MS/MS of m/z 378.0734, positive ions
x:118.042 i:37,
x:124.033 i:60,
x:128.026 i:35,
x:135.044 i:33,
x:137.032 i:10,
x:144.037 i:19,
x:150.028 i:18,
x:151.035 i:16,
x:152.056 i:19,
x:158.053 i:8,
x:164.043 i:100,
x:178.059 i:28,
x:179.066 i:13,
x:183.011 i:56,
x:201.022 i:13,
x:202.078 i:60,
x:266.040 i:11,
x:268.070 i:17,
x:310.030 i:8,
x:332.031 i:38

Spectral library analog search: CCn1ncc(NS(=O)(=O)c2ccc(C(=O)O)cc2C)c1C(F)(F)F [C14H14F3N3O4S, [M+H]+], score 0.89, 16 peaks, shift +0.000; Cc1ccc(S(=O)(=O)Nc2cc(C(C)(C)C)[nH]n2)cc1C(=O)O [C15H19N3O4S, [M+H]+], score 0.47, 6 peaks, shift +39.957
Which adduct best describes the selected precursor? [M+H]+
Computed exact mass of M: 377.0657
Top-ranked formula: C14H14F3N3O4S
Fragment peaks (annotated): 332.031 C12H9F3N3O3S+, 183.011 C8H7O3S+, 164.043 C5H5F3N3+
Structure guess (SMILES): C(F)(F)(F)c1c(NS(=O)(=O)c2ccc(C(=O)O)c(C)c2)cnn1CC
MS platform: Bruker timsTOF Pro 2
CE: 40 eV
CCS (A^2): 184.0
